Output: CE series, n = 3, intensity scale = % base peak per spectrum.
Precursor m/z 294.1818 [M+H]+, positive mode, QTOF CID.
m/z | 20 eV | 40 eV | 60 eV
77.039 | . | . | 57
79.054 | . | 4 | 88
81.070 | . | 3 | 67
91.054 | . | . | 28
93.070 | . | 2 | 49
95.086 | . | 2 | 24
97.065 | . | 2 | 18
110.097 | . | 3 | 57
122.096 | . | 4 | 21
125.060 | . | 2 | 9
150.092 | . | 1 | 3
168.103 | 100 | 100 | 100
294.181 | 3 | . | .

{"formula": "C15H23N3O3", "smiles": "CCCCc1noc(CN2CC3CCCC3(C(=O)O)C2)n1"}
